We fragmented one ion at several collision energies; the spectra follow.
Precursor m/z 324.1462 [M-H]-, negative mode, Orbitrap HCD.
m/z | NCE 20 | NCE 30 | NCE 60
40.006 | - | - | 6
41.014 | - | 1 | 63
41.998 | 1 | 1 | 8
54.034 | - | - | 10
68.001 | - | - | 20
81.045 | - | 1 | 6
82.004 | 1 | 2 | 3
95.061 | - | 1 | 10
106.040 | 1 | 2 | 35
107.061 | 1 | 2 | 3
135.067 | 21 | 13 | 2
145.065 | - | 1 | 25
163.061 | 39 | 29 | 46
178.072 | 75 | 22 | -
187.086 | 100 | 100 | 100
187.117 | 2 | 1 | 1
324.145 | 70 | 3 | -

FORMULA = C17H19N5O2
SMILES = Cc1cc(-c2nnc(NC(=O)Cc3ccc(C)c(C)c3)o2)n(C)n1
